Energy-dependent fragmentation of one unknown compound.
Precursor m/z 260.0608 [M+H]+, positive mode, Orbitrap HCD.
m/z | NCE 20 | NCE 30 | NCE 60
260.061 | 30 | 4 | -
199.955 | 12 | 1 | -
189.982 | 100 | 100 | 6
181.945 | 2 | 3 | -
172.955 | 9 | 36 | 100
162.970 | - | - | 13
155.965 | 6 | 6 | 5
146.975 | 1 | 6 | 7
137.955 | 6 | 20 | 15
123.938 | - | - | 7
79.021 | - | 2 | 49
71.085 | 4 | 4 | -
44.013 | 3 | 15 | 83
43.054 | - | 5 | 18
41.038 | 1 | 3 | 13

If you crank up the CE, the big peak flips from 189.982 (C7H6Cl2NO+) to 172.955 (C7H3Cl2O+).
FRAGMENTS: 189.982 C7H6Cl2NO+; 172.955 C7H3Cl2O+; 44.013 CH2NO+; 43.054 C3H7+; 41.038 C3H5+
FORMULA: C12H15Cl2NO
SMILES: CCCC(C)NC(=O)c1ccc(Cl)c(Cl)c1
